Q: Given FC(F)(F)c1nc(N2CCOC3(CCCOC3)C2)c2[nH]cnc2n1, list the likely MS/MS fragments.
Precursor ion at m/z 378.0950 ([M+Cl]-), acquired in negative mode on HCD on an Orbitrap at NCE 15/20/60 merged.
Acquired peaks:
342.1183 100 C14H15F3N5O2-
242.0660 19 C9H7F3N5-
201.0266 10
214.0346 8 C7H3F3N5-
228.0502 8 C8H5F3N5-
203.0183 5
312.1088 4 C13H13F3N5O-
202.0345 4 C6H3F3N5-
